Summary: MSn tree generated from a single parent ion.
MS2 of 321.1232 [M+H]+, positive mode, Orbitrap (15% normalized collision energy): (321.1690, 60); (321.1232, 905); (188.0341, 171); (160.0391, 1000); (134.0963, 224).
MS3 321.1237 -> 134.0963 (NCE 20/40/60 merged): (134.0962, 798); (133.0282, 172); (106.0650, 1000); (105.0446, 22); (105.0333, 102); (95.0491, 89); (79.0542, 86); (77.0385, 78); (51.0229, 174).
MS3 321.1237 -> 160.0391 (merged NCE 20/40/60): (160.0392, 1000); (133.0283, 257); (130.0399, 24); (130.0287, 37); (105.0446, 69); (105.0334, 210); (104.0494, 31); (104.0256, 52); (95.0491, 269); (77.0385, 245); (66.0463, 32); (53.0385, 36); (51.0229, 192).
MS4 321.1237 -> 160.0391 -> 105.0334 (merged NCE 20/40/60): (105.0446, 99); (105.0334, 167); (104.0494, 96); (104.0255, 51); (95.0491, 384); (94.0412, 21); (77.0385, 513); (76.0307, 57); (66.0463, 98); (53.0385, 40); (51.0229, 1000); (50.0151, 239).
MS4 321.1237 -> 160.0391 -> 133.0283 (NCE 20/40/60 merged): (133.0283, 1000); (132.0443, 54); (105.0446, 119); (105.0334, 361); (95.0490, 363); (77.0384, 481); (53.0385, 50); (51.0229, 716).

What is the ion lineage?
C19H17N2O3+ -(C10H5NO3)-> C9H12N+
C19H17N2O3+ -(C10H11NO)-> C9H6NO2+ -(C2HNO)-> C7H5O+
C19H17N2O3+ -(C10H11NO)-> C9H6NO2+ -(CHN)-> C8H5O2+
Question: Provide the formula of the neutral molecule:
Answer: C19H16N2O3
Question: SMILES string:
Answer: O=C1c2ccccc2C(=O)N1CC(=O)N1CCCc2ccccc21
